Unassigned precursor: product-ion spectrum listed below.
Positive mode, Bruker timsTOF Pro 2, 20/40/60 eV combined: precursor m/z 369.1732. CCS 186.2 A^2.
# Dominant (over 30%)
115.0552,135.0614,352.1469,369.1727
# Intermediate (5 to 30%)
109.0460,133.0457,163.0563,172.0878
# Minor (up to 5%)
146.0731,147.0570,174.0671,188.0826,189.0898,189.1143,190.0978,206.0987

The [M+H]+ assignment implies a neutral mass of 369.1732 - 1.0073 = 368.1659 Da.
69 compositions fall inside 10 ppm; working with C20H21FN4O2 (+2.9 ppm; RDBE 12).
Given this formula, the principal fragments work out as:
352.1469 C20H19FN3O2+, loss of ammonia (H3N)
206.0987 C12H13FNO+, loss of C8H9N3O
163.0563 C10H8FO+, loss of C10H14N4O
135.0614 C9H8F+, loss of C11H14N4O2
133.0457 C9H6F+, loss of C11H16N4O2
109.0460 C7H6F+, loss of C13H16N4O2; fluorobenzyl
Cleaved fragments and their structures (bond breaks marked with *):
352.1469 *C(=O)c1cccnc1N1CCN(C(=O)C2(c3cccc(F)c3)CC2)CC1
163.0563 *C(=O)C1(c2cccc(F)c2)CC1
135.0614 *C1(c2cccc(F)c2)CC1
133.0457 *C1(c2cccc(F)c2)CC1
Confirmed: NC(=O)c1cccnc1N1CCN(C(=O)C2(c3cccc(F)c3)CC2)CC1 (C20H21FN4O2).
